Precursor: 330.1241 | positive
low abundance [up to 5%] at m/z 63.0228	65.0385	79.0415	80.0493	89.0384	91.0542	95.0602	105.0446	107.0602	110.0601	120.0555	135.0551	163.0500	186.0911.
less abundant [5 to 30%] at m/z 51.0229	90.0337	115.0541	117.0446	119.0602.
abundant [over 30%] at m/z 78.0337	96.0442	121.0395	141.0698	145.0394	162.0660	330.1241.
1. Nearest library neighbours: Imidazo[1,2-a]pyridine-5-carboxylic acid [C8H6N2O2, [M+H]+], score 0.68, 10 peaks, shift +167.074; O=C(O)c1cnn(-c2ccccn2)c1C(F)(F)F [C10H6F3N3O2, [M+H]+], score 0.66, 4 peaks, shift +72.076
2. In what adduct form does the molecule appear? [M+H]+
3. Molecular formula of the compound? C20H15N3O2
4. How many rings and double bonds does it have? 15
5. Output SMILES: O=C(Cc1cccc2ccccc12)Nc1cc(-c2ccccn2)no1
6. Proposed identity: 2-(NAPHTHALEN-1-YL)-N-[3-(PYRIDIN-2-YL)-1,2-OXAZOL-5-YL]ACETAMIDE
7. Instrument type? Orbitrap ID-X, MSn scans merged into one pseudo-MS2
8. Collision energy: stepped or merged NCE 20/30/40/60
